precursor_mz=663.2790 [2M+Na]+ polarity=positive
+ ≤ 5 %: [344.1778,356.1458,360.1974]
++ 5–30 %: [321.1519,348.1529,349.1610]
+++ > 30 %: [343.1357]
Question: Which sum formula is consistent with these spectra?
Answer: C13H19F3N4O2
Question: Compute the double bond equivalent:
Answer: 5
Question: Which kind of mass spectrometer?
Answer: Bruker timsTOF Pro 2
Question: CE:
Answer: 20 eV
Question: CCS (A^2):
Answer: 249.8
